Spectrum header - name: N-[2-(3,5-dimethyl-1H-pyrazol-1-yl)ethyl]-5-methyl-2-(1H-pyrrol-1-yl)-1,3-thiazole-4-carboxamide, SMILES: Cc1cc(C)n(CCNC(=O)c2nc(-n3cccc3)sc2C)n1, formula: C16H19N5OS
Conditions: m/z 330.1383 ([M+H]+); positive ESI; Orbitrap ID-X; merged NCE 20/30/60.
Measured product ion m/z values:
122.006;27 163.032;57 166.098;25 191.028;71 234.070;100 245.048;40 330.137;23
